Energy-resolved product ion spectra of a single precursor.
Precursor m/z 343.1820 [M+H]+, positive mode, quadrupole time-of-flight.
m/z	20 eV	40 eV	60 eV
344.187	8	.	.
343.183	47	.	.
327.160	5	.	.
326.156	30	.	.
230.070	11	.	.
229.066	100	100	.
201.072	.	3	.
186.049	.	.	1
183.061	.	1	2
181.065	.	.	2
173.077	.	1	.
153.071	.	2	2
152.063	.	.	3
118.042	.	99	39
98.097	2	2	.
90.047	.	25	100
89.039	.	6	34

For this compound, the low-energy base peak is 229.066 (C14H10FO2+) and the high-energy base peak is 90.047 (C7H6+).
Anyone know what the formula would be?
C20H23FN2O2
Chemical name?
1-{3-[(3-fluorophenoxy)methyl]benzoyl}-2-methylpiperidin-4-amine
Connectivity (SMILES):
c1cc(COc2cccc(F)c2)cc(C(=O)N2CCC(N)CC2C)c1
